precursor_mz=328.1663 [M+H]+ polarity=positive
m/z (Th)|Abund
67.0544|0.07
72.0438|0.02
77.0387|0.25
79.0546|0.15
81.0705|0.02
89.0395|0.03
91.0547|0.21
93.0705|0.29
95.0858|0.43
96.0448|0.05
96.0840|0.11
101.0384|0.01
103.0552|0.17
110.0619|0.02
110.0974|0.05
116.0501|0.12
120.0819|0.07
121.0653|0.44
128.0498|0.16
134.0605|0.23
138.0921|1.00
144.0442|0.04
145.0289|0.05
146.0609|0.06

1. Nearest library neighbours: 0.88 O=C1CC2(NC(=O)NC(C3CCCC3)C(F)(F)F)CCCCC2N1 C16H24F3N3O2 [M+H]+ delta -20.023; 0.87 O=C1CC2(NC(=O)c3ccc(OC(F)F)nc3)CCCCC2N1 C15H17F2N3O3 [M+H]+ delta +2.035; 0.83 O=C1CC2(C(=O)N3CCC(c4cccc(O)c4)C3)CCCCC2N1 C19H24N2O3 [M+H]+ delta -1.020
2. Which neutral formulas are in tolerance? C18H21N3O3 (+2.2 ppm), C13H22ClN7O (+4.9 ppm), C15H25N3O3S (-8.1 ppm); 36 CHNOPSFCl formulas within 10 ppm
3. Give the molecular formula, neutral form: C18H21N3O3
4. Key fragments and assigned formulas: 138.0921 C8H12NO+; 121.0653 C8H9O+; 95.0858 C7H11+; 93.0705 C7H9+; 77.0387 C6H5+
5. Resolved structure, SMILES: O=C1CC2(NC(=O)C3CNC(=O)c4ccccc43)CCCCC2N1
6. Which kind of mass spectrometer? Bruker timsTOF Pro 2
7. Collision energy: 60 eV
8. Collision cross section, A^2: 167.4
